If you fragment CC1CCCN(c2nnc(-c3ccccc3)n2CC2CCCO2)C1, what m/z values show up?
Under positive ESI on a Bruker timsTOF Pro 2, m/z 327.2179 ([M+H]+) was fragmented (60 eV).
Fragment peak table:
173.0831 999 C9H9N4+
161.0827 356 C8H9N4+
144.0562 273 C8H6N3+
241.1450 198 C14H17N4+
199.0983 167 C11H11N4+
243.1610 163 C14H19N4+
104.0493 147
119.0609 138
213.1132 125 C12H13N4+
67.0544 112 C5H7+
187.0979 109 C10H11N4+
